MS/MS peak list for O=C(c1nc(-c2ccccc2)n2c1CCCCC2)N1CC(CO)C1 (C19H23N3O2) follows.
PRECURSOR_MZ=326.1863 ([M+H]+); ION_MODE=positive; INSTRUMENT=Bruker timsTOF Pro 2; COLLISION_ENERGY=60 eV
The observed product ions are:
81.071; 16 / 91.055; 18 / 93.058; 18 / 94.066; 20 / 104.050; 49 / 108.081; 19 / 155.062; 14 "C10H7N2+" / 157.077; 22 "C10H9N2+" / 183.092; 14 "C12H11N2+" / 185.071; 26 "C11H9N2O+" / 195.092; 50 "C13H11N2+" / 197.071; 11 "C12H9N2O+" / 197.108; 25 "C13H13N2+" / 209.108; 21 "C14H13N2+" / 211.123; 18 "C14H15N2+" / 239.118; 100 "C15H15N2O+"
CCS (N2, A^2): 180.5
